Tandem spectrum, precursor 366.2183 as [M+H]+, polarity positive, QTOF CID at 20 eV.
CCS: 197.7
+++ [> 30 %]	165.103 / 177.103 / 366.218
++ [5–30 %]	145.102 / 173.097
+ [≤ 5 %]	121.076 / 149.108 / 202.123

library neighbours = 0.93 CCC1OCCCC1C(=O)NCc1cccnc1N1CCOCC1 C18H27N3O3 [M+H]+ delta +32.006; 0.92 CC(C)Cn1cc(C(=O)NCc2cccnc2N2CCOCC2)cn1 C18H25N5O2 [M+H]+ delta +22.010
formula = C22H27N3O2
fragments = 177.103 C10H13N2O+; 173.097 C12H13O+; 165.103 C9H13N2O+
smiles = C1COCCN1c1ncccc1CNC(=O)C1(c2cc(C)cc(C)c2)CC1
